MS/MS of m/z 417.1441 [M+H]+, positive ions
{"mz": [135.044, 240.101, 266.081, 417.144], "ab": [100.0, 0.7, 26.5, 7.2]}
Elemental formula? C24H20N2O5. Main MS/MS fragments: 266.081 C16H12NO3+; 135.044 C8H7O2+. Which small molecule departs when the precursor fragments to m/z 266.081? C8H9NO2. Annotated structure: CCN1C(=O)c2ccccc2Oc2ccc(C(=O)NCc3ccc4c(c3)OCO4)cc21. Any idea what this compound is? N-(1,3-BENZODIOXOL-5-YLMETHYL)-10-ETHYL-11-OXO-10,11-DIHYDRODIBENZO[B,F][1,4]OXAZEPINE-8-CARBOXAMIDE. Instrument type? Orbitrap ID-X. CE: NCE 30.
